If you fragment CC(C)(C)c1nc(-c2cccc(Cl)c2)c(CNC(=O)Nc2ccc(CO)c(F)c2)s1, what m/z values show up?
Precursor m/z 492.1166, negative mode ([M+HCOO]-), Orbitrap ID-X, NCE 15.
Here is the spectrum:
m/z 140.0516 (0.11) [C7H7FNO-], 221.9779 (0.03), 305.0509 (0.20), 446.1094 (1.00) [C22H22ClFN3O2S-]
